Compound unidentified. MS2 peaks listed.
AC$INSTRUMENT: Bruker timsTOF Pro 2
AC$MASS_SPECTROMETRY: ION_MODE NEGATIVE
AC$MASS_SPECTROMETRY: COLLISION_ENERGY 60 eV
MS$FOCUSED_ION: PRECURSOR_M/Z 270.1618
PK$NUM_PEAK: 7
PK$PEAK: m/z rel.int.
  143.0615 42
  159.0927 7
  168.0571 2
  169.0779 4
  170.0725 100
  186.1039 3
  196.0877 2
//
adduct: [M-H]-
formula: C16H21N3O
name: (1s,3r)-1-methyl-3-{[6-(propan-2-yl)quinazolin-4-yl]amino}cyclobutan-1-ol
smiles: CC(C)c1ccc2ncnc(NC3CC(C)(O)C3)c2c1
